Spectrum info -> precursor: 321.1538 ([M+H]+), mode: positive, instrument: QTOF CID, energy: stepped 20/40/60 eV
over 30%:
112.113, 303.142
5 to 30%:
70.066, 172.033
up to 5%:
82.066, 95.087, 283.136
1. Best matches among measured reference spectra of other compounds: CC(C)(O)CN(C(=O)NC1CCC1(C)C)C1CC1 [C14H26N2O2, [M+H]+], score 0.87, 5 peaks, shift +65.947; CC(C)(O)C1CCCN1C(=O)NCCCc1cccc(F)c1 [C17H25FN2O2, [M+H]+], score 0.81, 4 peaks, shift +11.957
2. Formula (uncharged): C13H19F3N4O2
3. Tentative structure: Cn1cc(NC(=O)N(CC(C)(C)O)C2CC2)c(C(F)(F)F)n1
4. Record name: 3-cyclopropyl-3-(2-hydroxy-2-methylpropyl)-1-[1-methyl-3-(trifluoromethyl)-1H-pyrazol-4-yl]urea
